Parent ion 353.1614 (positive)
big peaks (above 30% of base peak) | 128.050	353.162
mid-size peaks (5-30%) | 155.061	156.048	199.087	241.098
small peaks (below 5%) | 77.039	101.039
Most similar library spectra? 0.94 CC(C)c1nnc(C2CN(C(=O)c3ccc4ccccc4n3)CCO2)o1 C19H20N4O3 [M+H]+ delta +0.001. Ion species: [M+H]+. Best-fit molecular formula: C19H20N4O3. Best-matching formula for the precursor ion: C19H21N4O3+. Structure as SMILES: CC(C)c1nnc(C2CN(C(=O)c3nccc4ccccc34)CCO2)o1. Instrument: Bruker timsTOF Pro 2. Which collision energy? stepped 20/40/60 eV. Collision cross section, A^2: 183.0.
